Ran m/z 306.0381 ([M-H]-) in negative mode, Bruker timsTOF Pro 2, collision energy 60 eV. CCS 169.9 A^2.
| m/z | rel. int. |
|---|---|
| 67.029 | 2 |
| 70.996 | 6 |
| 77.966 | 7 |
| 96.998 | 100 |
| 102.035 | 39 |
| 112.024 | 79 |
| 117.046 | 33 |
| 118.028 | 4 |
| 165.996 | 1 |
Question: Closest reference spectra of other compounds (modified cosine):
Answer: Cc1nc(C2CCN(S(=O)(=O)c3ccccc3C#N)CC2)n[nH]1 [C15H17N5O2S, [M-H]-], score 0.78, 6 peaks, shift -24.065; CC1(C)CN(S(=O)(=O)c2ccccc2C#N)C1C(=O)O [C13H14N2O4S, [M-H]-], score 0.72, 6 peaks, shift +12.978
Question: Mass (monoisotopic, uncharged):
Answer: 307.0449
Question: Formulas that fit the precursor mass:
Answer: C15H8F3NO3 (-0.8 ppm), C13H13N3O2S2 (+1.5 ppm), C7H11Cl2N9O (-3.2 ppm), C8H19FNO4PS2 (-7.6 ppm), C17H9NO5 (-8.8 ppm); 69 CHNOPSFCl formulas within 10 ppm
Question: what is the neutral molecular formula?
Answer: C13H13N3O2S2
Question: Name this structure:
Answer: 3-cyano-N-[2-(4-methyl-1,3-thiazol-2-yl)ethyl]benzene-1-sulfonamide
Question: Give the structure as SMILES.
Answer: Cc1csc(CCNS(=O)(=O)c2cccc(C#N)c2)n1
